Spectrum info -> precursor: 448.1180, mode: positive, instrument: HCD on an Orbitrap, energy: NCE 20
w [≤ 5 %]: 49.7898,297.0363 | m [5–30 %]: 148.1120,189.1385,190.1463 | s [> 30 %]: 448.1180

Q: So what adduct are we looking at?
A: [M+H]+
Q: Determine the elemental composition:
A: C21H25N3O2S3
Q: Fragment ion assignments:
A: 190.1463 C12H18N2+, 189.1385 C12H17N2+, 148.1120 C10H14N+
Q: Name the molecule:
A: 1-(2,3-DIMETHYLPHENYL)-4-{[2-METHYL-5-(2-METHYL-1,3-THIAZOL-4-YL)THIOPHEN-3-YL]SULFONYL}PIPERAZINE
Q: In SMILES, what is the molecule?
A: c1(-c2csc(C)n2)cc(S(=O)(=O)N2CCN(c3cccc(C)c3C)CC2)c(C)s1
